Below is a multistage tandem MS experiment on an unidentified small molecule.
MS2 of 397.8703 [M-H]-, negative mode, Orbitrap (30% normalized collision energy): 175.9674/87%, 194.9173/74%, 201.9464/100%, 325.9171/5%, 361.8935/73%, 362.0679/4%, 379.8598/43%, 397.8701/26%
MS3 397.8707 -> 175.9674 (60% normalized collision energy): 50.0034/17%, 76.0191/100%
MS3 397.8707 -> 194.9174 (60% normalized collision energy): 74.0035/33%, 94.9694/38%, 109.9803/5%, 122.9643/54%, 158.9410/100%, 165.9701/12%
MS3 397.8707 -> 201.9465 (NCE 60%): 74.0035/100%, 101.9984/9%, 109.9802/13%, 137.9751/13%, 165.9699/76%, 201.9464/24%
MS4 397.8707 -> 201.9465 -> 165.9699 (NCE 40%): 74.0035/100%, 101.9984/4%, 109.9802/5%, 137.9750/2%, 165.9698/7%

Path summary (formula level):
C13H5Cl5NO3- -(C7HCl3O2)-> C6H4Cl2NO-
C13H5Cl5NO3- -(C7H3Cl2NO2)-> C6H2Cl3O-
C13H5Cl5NO3- -(C6H3Cl3O)-> C7H2Cl2NO2- -(ClH)-> C7HClNO2-
formula: C13H6Cl5NO3
smiles: O=C(Nc1cc(Cl)cc(Cl)c1O)c1c(O)c(Cl)cc(Cl)c1Cl
name: Oxyclozanide
